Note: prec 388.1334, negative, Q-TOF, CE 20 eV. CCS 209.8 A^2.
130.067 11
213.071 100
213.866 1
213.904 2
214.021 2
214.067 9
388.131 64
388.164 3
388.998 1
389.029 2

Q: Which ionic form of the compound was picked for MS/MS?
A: [M-H]-
Q: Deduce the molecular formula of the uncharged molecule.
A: C19H23N3O4S
Q: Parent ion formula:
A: C19H22N3O4S-
Q: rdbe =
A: 10
Q: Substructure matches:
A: carboxylic acid; sulfonamide; benzene ring; imidazole
Q: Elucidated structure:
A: CCc1nc(S(=O)(=O)N2Cc3ccccc3CC2C(=O)O)cn1CC1CC1
